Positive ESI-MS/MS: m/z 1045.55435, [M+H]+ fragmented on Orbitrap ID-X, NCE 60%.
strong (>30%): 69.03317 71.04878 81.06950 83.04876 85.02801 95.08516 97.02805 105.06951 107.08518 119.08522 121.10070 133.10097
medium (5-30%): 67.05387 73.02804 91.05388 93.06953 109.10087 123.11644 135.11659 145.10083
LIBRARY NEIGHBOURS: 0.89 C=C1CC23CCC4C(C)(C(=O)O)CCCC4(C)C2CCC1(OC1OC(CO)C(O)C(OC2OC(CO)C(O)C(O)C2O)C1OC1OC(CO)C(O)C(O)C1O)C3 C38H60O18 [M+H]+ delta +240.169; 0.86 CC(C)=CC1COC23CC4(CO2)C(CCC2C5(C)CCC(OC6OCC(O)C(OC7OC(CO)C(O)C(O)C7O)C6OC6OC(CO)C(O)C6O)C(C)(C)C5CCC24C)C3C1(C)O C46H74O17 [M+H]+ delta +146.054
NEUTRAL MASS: 1044.5505
FORMULA: C52H84O21
NP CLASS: Terpenoids > Triterpenoids
SMILES: CC(C)=CC1CC(C)(O)C2C3CCC4C5(C)CCC(OC6OCC(O)C(OC7OC(CO)C(O)C(O)C7OC7OCC(O)C(O)C7O)C6OC6OC(C)C(O)C(O)C6O)C(C)(C)C5CCC4(C)C34COC2(C4)O1
NAME: Jujuboside B
